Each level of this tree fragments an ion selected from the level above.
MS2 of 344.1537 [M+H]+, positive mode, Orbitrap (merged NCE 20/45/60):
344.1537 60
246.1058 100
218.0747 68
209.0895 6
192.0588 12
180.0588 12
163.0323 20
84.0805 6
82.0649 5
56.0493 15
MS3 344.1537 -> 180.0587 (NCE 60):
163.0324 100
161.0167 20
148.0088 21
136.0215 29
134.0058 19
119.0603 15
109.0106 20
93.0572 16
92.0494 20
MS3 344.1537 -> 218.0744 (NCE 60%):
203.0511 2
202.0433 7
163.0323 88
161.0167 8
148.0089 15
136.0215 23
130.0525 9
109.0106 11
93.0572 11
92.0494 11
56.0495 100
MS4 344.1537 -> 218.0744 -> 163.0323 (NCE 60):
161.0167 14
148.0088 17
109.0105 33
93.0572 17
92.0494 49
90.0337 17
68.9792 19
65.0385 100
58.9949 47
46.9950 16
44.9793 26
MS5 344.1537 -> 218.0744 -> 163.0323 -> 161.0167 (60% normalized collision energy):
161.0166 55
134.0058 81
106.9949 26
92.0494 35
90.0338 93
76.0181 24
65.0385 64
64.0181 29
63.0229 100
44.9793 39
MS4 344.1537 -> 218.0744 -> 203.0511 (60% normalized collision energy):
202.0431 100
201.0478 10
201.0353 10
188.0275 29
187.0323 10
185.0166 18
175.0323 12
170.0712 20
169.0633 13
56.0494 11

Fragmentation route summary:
C17H22N5OS+ -(C9H12N2O)-> C8H10N3S+
C17H22N5OS+ -(C6H10N2O)-> C11H12N3S+ -(C3H5N)-> C8H7N2S+ -(H2)-> C8H5N2S+
C17H22N5OS+ -(C6H10N2O)-> C11H12N3S+ -(CH3)-> C10H9N3S+
Identify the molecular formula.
C17H21N5OS
Q: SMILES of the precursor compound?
c1(CC)nc(C2CCCCN2c2ncnc3sc(C)c(C)c23)no1
